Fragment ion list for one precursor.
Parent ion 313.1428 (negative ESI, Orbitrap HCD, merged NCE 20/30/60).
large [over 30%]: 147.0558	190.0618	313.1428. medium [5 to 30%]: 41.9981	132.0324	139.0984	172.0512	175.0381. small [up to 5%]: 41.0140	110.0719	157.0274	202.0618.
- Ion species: [M-H]-
- Parent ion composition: C15H17N6O2-
- Dominant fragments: 190.0618 C9H8N3O2-; 147.0558 C8H7N2O-; 41.9981 CNO-
- Candidate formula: C15H18N6O2
- What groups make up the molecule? amide, benzene ring, imidazole
- SMILES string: CC(C)c1n[nH]c(CNC(=O)c2ccc3[nH]c(=O)n(C)c3c2)n1
